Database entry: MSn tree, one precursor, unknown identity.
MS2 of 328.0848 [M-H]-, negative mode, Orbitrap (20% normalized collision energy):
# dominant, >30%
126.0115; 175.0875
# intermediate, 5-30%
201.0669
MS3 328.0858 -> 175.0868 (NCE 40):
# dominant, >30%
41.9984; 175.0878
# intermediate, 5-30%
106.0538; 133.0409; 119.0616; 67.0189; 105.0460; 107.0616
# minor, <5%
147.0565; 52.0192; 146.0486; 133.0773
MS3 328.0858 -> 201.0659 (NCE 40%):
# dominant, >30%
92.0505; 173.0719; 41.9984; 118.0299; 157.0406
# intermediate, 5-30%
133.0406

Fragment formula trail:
C17H15ClN3O2- -(C7H4ClNO)-> C10H11N2O-
C17H15ClN3O2- -(C6H6ClN)-> C11H9N2O2-
Best-fit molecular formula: C17H16ClN3O2
Tentative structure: O=C(Nc1ccc(Cl)cc1)Nc1ccc(N2CCCC2=O)cc1
